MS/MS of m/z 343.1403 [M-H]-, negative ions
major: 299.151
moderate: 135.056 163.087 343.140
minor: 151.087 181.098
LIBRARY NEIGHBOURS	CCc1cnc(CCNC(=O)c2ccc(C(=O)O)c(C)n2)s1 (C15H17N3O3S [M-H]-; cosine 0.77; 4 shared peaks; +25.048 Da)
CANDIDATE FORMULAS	C17H20N4O4 (-2.6 ppm), C16H28Cl2F2O (-2.8 ppm), C14H21FN4O5 (-5.9 ppm); 63 CHNOPSFCl formulas within 10 ppm
FORMULA	C17H20N4O4
RDBE	10
SMILES	CCc1n[nH]c(=O)c(CNC(=O)c2ccc(C(=O)O)c(C)n2)c1CC
INSTRUMENT	Bruker timsTOF Pro 2
COLLISION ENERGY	20 eV
CCS	205.2
